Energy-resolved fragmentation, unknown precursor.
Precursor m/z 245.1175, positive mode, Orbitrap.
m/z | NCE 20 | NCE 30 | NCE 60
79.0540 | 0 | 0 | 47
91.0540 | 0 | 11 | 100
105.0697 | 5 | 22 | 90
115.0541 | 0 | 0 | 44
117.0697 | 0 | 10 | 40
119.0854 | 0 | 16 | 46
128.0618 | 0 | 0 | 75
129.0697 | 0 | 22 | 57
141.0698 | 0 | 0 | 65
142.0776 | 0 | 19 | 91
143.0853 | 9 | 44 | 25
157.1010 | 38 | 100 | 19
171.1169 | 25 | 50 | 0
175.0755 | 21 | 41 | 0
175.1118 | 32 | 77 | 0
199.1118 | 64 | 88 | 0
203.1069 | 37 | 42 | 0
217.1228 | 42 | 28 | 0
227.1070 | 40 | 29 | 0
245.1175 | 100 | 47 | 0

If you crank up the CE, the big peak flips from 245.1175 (C15H17O3+) to 91.0540 (C7H7+).
{"adduct": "[M+H-H2O]+", "fragments": "227.1070 C15H15O2+, 217.1228 C14H17O2+, 203.1069 C13H15O2+, 199.1118 C14H15O+, 175.1118 C12H15O+, 175.0755 C11H11O2+, 171.1169 C13H15+, 157.1010 C12H13+", "formula": "C15H18O4", "class": "Terpene lactones", "np_class": "Terpenoids / Sesquiterpenoids / Guaiane sesquiterpenoids", "smiles": "C=C1C(=O)OC2C1CCC(C)=C1CCC(=O)OC12C", "name": "Psilostachyin B"}
